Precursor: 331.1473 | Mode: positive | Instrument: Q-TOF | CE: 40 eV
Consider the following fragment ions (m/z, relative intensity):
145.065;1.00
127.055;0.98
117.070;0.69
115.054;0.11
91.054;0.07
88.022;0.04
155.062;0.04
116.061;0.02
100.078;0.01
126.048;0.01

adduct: [M+H]+
formula: C18H22N2O2S
smiles: O=C(NCC1CC1)C1CSCN1C(=O)C1CC1c1ccccc1
